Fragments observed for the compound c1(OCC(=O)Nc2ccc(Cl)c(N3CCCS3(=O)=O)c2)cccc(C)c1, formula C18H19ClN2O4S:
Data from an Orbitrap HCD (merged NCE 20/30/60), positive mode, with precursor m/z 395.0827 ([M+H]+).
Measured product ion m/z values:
High	259.030 [C10H12ClN2O2S+] 121.065 [C8H9O+] 91.054 [C7H7+]
Mid	109.064 [C7H9O+] 167.037 [C8H8ClN2+] 93.070 [C7H9+] 303.090 [C16H16ClN2O2+] 395.083 [C18H20ClN2O4S+] 119.060 [C7H7N2+] 153.036 195.032 [C9H8ClN2O+]
